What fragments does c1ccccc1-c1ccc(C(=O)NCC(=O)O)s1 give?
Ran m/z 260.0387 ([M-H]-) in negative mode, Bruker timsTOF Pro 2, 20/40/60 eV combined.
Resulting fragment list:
159.0278 <100>
172.0347 <5>
173.0427 <20>
189.0375 <5>
199.0227 <3>
260.0388 <6>
